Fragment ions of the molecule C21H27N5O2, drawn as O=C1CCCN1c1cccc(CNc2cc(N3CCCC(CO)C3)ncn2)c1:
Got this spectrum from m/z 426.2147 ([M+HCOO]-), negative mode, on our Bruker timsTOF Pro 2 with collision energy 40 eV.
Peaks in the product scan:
over 30%: 380.208 350.200 | 5 to 30%: 381.200 | up to 5%: 351.183
